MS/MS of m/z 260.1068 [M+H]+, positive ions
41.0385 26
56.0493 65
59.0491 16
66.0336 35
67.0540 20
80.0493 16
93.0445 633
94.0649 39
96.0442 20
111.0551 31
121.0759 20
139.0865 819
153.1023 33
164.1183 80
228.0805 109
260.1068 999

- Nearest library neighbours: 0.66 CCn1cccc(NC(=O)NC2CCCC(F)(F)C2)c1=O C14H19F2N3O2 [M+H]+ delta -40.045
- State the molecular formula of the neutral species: C10H17N3O3S
- Best-matching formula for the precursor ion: C10H18N3O3S+
- Interpreted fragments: 228.0805 C9H14N3O2S+; 153.1023 C8H13N2O+; 139.0865 C7H11N2O+; 93.0445 C5H5N2+; 56.0493 C3H6N+
- SMILES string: CCNS(=O)(=O)c1cc(NCCOC)ccn1
- Instrument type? Orbitrap ID-X
- Collision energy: stepped or merged NCE 20/45/60
